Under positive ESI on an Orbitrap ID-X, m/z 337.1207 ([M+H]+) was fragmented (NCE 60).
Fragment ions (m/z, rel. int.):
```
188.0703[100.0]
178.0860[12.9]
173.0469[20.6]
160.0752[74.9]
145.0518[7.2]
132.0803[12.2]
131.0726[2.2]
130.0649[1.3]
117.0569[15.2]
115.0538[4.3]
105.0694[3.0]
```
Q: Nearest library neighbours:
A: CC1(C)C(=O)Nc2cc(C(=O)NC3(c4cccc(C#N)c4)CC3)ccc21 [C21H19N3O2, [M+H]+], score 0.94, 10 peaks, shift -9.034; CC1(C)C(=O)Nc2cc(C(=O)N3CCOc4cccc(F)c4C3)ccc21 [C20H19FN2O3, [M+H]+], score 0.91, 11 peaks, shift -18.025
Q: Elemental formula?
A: C16H20N2O4S
Q: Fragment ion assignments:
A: 188.0703 C11H10NO2+, 173.0469 C10H7NO2+, 160.0752 C10H10NO+, 132.0803 C9H10N+, 117.0569 C8H7N+
Q: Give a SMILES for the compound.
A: CC1(C)C(=O)Nc2ccc(C(=O)N3CCC(S(C)(=O)=O)C3)cc21
Q: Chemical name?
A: 5-(3-methanesulfonylpyrrolidine-1-carbonyl)-3,3-dimethyl-2,3-dihydro-1H-indol-2-one
